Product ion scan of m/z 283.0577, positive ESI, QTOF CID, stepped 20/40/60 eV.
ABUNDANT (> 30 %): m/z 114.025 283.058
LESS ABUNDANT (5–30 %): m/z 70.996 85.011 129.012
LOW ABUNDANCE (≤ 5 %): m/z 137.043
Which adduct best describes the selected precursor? [M+H]+
Provide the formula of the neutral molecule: C12H14N2O2S2
State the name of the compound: 5-[(3,4-dimethylbenzenesulfonyl)methyl]-4-methyl-1,2,3-thiadiazole
Structure, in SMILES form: Cc1ccc(S(=O)(=O)Cc2snnc2C)cc1C
